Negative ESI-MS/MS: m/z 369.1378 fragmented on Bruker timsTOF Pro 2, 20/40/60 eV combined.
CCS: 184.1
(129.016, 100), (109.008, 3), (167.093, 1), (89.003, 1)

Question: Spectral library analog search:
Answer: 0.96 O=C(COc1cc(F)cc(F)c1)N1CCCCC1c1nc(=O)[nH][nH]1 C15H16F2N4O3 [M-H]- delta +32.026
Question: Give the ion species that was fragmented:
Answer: [M+HCOO]-
Question: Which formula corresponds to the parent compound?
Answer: C15H18F2N4O2
Question: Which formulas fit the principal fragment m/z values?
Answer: 129.016 C6H3F2O-
Question: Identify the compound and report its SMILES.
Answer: c1cc(OCCNC(=O)N(C)Cc2cnn(C)c2)cc(F)c1F
